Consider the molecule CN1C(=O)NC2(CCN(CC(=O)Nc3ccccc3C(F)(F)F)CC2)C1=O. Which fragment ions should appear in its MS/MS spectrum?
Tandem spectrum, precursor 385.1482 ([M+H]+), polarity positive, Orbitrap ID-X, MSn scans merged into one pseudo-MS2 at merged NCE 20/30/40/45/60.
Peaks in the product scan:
42.034=11 | 54.034=10
56.049=5 | 70.065=28
82.065=3 | 139.050=6
196.108=100 | 385.148=22
